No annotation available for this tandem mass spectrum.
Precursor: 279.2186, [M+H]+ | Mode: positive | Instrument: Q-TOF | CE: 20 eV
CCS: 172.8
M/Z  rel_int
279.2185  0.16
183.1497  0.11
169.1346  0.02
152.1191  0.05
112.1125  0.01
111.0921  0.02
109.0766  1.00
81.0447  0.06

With [M+H]+ as the ion type, we get M = 279.2186 - 1.0073 = 278.2113.
How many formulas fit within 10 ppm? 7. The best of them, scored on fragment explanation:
C12H27FN4O2 -1.7 ppm, 1%
C15H26N4O +2.4 ppm, 100%
C8H23FN10 +7.9 ppm, 12%
Flag: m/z 169.1346 has no C8H23FN10-derived formula; C15H26N4O gives C9H17N2O+.
The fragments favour C15H26N4O (+2.4 ppm; RDBE 5).
The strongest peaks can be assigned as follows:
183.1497 C10H19N2O+, loss of C5H8N2
152.1191 C8H14N3+, loss of C7H13NO
109.0766 C6H9N2+, loss of C9H18N2O
81.0447 C4H5N2+, loss of C11H22N2O
Parts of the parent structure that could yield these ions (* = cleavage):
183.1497 *CN(C)CC(=O)NC1CCCCC1
152.1191 *CN(C)Cc1ccnn1CC
109.0766 *Cc1ccnn1CC
Confirmed: CCn1nccc1CN(C)CC(=O)NC1CCCCC1 (C15H26N4O).
